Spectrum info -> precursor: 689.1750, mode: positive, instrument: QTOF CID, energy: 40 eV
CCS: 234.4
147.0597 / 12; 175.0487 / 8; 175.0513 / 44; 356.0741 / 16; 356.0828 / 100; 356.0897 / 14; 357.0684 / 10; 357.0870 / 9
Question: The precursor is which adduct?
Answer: [2M+Na]+
Question: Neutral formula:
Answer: C16H13F2N3O3
Question: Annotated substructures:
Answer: amide, nitrile, benzene ring, pyridine
Question: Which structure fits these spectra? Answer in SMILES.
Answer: Cc1ccn(CC(=O)Nc2ccccc2OC(F)F)c(=O)c1C#N
